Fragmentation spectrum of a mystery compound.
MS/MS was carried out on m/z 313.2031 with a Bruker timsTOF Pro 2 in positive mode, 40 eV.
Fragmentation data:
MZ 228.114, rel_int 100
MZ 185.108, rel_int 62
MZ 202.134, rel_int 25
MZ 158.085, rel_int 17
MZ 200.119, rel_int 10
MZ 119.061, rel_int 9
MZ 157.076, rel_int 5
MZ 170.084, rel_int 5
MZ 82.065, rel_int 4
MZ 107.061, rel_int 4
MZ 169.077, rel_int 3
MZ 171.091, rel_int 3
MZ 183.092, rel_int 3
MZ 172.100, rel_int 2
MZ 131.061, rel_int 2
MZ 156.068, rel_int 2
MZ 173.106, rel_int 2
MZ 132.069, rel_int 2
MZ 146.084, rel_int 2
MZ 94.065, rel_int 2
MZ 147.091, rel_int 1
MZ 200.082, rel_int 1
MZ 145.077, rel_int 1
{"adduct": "[M+H]+", "formula": "C18H24N4O", "smiles": "O=C(NCC1CCC1)N1CCC(c2nc3ccccc3[nH]2)CC1"}
